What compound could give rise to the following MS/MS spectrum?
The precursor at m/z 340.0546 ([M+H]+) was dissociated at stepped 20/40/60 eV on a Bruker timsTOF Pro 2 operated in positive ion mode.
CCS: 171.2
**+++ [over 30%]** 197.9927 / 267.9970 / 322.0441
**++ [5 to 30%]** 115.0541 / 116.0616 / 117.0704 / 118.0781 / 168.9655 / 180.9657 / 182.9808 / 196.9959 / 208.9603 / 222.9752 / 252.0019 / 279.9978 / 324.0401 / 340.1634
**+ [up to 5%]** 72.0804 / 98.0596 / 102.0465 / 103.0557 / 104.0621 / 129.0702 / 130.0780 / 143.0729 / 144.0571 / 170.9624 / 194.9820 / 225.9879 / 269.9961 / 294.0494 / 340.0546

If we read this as [M+H]+, the neutral should be 340.0546 - 1.0073 = 339.0473 Da.
Allowing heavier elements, C15H18BrNO3 fits at +0.9 ppm (RDBE 7).
So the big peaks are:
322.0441 C15H17BrNO2+, loss of water (H2O)
279.9978 C12H11BrNO2+, loss of C3H8O
267.9970 C11H11BrNO2+, loss of C4H8O
252.0019 C11H11BrNO+, loss of C4H8O2
197.9927 C8H9BrN+, loss of C7H10O3
168.9655 C7H6Br+, loss of C8H13NO3
116.0616 C9H8+, loss of C6H11BrNO3
Fragment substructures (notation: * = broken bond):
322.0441 *C(CC)CN1C(=O)CC(C)(c2ccc(Br)cc2)C1=O
279.9978 *CN1C(=O)CC(C)(c2ccc(Br)cc2)C1=O
267.9970 *N1C(=O)CC(C)(c2ccc(Br)cc2)C1=O
These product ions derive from CCC(O)CN1C(=O)CC(C)(c2ccc(Br)cc2)C1=O, molecular formula C15H18BrNO3.
